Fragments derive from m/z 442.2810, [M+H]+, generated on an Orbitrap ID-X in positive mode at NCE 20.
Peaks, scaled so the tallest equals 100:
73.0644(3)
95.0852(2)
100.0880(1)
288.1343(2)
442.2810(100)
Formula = C24H35N5O3
Rdbe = 10
Smiles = C12(CCCN1C(=O)c1cc(C(C)C)nc3c1c(=O)[nH]c(=O)n3CC(C)C)CCN(C)CC2
